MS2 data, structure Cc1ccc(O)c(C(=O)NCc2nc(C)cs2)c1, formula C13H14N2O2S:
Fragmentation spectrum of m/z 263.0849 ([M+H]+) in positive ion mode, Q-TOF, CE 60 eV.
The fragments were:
Big peaks [30-100%]: 77.0386 [C6H5+] 112.0219 [C5H6NS+] 107.0492 [C7H7O+]
Mid-size peaks [5-30%]: 79.0542 [C6H7+] 135.0443 [C8H7O2+] 72.0028 70.9951
Small peaks [0-5%]: 85.0106 68.0494
Ion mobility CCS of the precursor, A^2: 158.8
